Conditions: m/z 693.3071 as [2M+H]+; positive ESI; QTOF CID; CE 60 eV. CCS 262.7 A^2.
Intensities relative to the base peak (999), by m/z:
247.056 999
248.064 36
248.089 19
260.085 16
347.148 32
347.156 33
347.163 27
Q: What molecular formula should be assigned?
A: C19H20F2N2O2
Q: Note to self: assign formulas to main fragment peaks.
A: 247.056 C14H9F2O2+
Q: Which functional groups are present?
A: amide, methoxy, primary amine, benzene ring, pyrrolidine, aryl fluoride
Q: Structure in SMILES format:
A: COc1ccc(-c2ccc(C(=O)N3CCC(CN)C3)c(F)c2)c(F)c1
Q: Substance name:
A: 1-(1-{2',3-difluoro-4'-methoxy-[1,1'-biphenyl]-4-carbonyl}pyrrolidin-3-yl)methanamine
